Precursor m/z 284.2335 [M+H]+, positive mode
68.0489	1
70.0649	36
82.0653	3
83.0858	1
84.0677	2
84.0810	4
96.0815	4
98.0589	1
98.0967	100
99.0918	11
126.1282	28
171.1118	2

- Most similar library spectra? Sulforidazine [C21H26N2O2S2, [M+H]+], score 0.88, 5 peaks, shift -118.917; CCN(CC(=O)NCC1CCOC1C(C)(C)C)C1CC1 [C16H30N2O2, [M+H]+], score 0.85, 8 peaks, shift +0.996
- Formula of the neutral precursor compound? C15H29N3O2
- Which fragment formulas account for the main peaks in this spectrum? 126.1282 C8H16N+; 99.0918 C5H11N2+; 98.0967 C6H12N+; 84.0810 C5H10N+; 70.0649 C4H8N+
- What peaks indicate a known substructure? 84.0810 = tetrahydropyridinium (piperidine type)
- List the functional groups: amide; alcohol; tertiary amine; piperidine; piperazine
- Which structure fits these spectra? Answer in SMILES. CC(O)C(=O)N1CCN(CCC2CCCCN2C)CC1
- Which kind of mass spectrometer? Bruker timsTOF Pro 2
- Collision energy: 60 eV
- Collision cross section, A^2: 161.3
